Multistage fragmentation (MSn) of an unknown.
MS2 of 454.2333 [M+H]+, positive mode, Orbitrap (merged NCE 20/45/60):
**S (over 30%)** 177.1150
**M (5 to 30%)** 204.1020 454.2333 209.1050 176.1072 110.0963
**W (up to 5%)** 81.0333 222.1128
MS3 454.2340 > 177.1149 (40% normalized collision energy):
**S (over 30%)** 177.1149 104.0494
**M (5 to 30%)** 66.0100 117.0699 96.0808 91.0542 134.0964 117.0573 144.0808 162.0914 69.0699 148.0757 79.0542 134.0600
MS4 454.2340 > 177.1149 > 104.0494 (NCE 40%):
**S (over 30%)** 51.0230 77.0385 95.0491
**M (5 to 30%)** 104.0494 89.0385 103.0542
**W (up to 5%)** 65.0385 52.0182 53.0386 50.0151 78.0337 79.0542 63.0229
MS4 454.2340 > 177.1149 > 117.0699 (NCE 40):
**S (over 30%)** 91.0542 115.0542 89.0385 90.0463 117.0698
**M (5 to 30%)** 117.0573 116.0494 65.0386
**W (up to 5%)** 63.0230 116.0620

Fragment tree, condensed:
C25H32N3O5+ -(C14H17N2O4)-> C11H15NO+ -(C4H9O)-> C7H6N+
C25H32N3O5+ -(C14H17N2O4)-> C11H15NO+ -(C2H6NO)-> C9H9+
Elemental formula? C25H31N3O5. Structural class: Organoheterocyclic compounds / Azoles. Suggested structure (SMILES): CCc1cc(-c2noc(-c3cc(OC)nc(C4CCCC4)c3)n2)cc(C)c1OCC(O)CO. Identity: Cenerimod.
